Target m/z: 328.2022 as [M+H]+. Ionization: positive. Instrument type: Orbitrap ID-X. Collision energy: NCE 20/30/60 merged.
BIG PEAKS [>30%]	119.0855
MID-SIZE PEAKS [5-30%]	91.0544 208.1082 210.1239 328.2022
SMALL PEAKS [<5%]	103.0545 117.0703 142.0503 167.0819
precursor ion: C19H26N3O2+
diagnostic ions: 91.0544 = benzyl/tropylium
formula: C19H25N3O2
rdbe: 9
groups: amide; tertiary amine; benzene ring; piperazine
name: 1-(2,5-DIMETHYL-1,3-OXAZOLE-4-CARBONYL)-4-[(3,4-DIMETHYLPHENYL)METHYL]PIPERAZINE
smiles: Cc1nc(C(=O)N2CCN(Cc3ccc(C)c(C)c3)CC2)c(C)o1
